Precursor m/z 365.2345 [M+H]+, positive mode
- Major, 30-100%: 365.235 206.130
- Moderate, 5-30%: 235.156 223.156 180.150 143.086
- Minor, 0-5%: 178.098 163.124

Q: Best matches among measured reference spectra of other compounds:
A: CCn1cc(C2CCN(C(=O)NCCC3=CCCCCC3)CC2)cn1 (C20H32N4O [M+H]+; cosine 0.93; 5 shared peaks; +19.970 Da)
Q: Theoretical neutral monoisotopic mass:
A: 364.2263
Q: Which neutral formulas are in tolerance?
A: C22H28N4O (+2.5 ppm), C21H33ClN2O (-2.5 ppm), C17H28F4N4 (+6.1 ppm), C22H33FOS (+9.9 ppm); 29 CHNOPSFCl formulas within 10 ppm
Q: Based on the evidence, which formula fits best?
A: C22H28N4O
Q: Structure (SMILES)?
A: CCn1cc(C2CCN(C(=O)NC3C4CCc5ccccc5C43)CC2)cn1
Q: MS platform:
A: Bruker timsTOF Pro 2
Q: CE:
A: 20 eV
Q: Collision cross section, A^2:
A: 179.7
